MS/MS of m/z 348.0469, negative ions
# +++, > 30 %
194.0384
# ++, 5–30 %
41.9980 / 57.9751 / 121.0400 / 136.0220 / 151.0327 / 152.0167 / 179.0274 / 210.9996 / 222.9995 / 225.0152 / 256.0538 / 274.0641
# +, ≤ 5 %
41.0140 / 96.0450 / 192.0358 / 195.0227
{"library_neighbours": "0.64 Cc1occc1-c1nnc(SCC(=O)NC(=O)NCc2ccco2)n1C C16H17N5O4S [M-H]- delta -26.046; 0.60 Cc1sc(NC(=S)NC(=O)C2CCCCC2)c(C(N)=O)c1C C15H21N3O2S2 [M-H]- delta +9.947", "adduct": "[M-H]-", "candidate_formulas": "C14H10F2N5O2P (+0.5 ppm), C18H9ClFN5 (+3.2 ppm), C15H15N3O3S2 (-3.7 ppm), C11H11N9OS2 (+3.9 ppm); 51 CHNOPSFCl formulas within 5 ppm", "formula": "C15H15N3O3S2", "diagnostic_ions": "41.9980 = cyanate", "smiles": "Cc1sc2nc(SCC(=O)NCc3ccco3)[nH]c(=O)c2c1C", "instrument": "Orbitrap ID-X", "collision_energy": "60% (normalized)"}
